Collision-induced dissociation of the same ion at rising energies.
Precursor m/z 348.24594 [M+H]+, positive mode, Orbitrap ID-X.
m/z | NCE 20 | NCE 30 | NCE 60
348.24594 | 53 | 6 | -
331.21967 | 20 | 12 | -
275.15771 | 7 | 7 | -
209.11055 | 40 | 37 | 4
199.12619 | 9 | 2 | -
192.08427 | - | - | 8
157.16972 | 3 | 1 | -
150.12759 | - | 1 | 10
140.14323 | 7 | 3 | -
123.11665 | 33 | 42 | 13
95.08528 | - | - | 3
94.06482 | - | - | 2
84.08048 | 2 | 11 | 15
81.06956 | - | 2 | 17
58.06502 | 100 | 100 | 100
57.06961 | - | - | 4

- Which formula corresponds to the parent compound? C20H33N3S
- Structure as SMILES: CCCCc1ccc(NC(=S)NC2CC(C)(C)NC(C)(C)C2)cc1
